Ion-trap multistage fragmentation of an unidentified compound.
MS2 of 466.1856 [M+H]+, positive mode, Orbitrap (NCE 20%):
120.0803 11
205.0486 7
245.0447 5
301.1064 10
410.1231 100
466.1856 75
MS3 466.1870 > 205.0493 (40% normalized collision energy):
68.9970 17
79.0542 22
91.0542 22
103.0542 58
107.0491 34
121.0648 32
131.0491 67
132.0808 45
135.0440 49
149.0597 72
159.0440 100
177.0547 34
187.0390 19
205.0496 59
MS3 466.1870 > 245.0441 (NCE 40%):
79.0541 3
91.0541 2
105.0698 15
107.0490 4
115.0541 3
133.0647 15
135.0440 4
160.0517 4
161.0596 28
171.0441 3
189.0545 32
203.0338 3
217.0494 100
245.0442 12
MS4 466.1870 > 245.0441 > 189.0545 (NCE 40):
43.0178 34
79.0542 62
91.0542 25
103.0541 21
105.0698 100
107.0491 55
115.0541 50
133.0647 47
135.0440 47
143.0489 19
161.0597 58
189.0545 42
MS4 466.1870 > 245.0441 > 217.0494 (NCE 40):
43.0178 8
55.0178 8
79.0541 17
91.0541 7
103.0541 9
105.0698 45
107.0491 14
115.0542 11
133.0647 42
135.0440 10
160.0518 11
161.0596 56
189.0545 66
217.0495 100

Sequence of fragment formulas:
C26H28NO7+ -(C15H19NO3)-> C11H9O4+
C26H28NO7+ -(C13H19NO2)-> C13H9O5+ -(C2O2)-> C11H9O3+
C26H28NO7+ -(C13H19NO2)-> C13H9O5+ -(CO)-> C12H9O4+
Formula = C26H27NO7
Class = Carboxylic acids and derivatives
Smiles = Cc1cc(=O)oc2c3c(cc(OCC(=O)NC(Cc4ccccc4)C(=O)O)c12)OC(C)(C)CC3
